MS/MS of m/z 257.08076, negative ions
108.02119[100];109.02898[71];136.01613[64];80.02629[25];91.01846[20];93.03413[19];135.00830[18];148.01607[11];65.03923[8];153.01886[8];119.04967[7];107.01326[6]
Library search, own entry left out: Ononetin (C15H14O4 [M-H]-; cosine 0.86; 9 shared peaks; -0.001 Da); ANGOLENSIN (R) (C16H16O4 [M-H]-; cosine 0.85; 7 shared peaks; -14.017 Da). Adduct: [M-H]-. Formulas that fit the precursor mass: C16H15FS (+0.7 ppm), C5H16Cl2N8 (+2.1 ppm), C6H13F3N6S (+2.3 ppm), C15H14O4 (-4.5 ppm), C13H13F3O2 (+4.9 ppm); 15 CHNOPSFCl formulas within 5 ppm. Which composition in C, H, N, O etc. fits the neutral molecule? C15H14O4. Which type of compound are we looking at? Alpha-methyldeoxybenzoin flavonoids. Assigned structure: CC(C(=O)c1ccc(O)cc1O)c1ccc(O)cc1. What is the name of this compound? O-Desmethylangolensin. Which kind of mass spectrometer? Orbitrap ID-X. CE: NCE 45.
